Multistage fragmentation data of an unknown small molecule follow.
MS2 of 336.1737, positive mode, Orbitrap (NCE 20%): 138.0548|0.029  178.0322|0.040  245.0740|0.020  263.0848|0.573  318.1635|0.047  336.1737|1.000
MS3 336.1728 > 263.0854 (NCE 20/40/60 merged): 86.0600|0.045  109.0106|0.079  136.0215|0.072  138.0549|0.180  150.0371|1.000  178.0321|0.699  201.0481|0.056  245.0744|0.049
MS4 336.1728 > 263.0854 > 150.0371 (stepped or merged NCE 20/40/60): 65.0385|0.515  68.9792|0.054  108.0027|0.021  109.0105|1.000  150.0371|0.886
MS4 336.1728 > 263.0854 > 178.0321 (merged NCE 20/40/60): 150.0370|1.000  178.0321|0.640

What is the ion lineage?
C17H26N3O2S+ -(C4H11N)-> C13H15N2O2S+ -(C5H7NO2)-> C8H8NS+
C17H26N3O2S+ -(C4H11N)-> C13H15N2O2S+ -(C4H7NO)-> C9H8NOS+
In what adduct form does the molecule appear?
[M+H]+
Which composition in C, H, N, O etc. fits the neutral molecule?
C17H25N3O2S
Annotation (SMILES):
CCN(CC)CCNC(=O)CC1CSc2ccccc2NC1=O
